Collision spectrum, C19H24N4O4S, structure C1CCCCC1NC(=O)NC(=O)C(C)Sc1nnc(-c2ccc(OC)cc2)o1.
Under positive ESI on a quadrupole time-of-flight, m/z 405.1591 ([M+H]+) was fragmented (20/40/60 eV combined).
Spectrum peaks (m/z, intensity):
77.039 4 C6H5+
83.085 4 C6H11+
100.112 13 C6H14N+
107.049 5 C7H7O+
115.051 20 C4H7N2O2+
133.053 14
135.045 100
147.081 4
197.129 23 C10H17N2O2+
203.082 18
280.076 36 C12H14N3O3S+
306.055 44 C13H12N3O4S+
